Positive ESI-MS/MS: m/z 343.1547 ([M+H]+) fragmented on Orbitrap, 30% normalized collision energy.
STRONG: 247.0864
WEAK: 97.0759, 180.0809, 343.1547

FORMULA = C21H18N4O
FRAGMENTS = 247.0864 C16H11N2O+; 97.0759 C5H9N2+
SMILES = c1nn(-c2ccccc2)c(-c2ccccc2)c1C(=O)n1nc(C)cc1C
